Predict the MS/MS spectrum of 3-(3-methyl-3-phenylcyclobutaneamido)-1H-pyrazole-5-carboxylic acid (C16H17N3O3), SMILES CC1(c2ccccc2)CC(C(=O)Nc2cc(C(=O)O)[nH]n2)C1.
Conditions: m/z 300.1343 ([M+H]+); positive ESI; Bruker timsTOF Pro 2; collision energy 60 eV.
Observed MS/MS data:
110.0347:100[C4H4N3O+] 115.0557:83[C9H7+] 130.0771:74[C10H10+] 91.0544:54[C7H7+] 105.0693:50[C8H9+] 117.0696:49[C9H9+] 128.0630:36[C10H8+] 116.0637:30[C9H8+] 129.0722:28[C10H9+] 115.0508:26 146.0356:24[C7H4N3O+] 192.0800:23 90.0331:19[C6H4N+] 127.0568:16[C10H7+] 143.0859:15[C11H11+] 122.0356:15[C5H4N3O+]
Collision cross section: 266.8
